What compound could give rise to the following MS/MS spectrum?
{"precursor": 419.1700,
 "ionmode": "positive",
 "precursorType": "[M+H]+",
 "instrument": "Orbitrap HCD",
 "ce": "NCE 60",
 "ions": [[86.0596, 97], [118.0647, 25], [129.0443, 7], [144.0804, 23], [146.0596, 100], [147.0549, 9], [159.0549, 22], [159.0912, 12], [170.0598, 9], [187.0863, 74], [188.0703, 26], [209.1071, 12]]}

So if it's [M+H]+, the molecule itself is 419.1700 - 1.0073 = 418.1627 Da.
Accurate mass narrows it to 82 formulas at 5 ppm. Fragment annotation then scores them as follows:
C16H19FN10O3 +0.4 ppm, 100%
C17H23N8O3P -0.8 ppm, 100%
C18H23ClN8O2 -1.3 ppm, 100%
C13H20F2N10O4 -2.3 ppm, 100%
C23H22N4O4 -3.3 ppm, 100%
Coverage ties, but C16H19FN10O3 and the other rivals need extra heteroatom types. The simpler C23H22N4O4 is right (-3.3 ppm; RDBE 15).
Taking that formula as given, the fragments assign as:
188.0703 C11H10NO2+, loss of C12H13N3O2
187.0863 C11H11N2O+, loss of C12H12N2O3
159.0912 C10H11N2+, loss of C13H12N2O4; tryptophan immonium
159.0549 C9H7N2O+, loss of C14H16N2O3
144.0804 C10H10N+, loss of C13H13N3O4
118.0647 C8H8N+, loss of C15H15N3O4
86.0596 C4H8NO+, loss of C19H15N3O3
Fragments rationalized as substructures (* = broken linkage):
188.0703 *C(Cc1c[nH]c2ccccc12)C(=O)O
187.0863 *CCCn1cnc2ccccc2c1=O
159.0912 *NC(*)Cc1c[nH]c2ccccc12
159.0549 *Cn1cnc2ccccc2c1=O
The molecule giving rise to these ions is O=C(CCCn1cnc2ccccc2c1=O)NC(Cc1c[nH]c2ccccc12)C(=O)O (C23H22N4O4).
Which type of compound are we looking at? Organic acids and derivatives / Carboxylic acids and derivatives
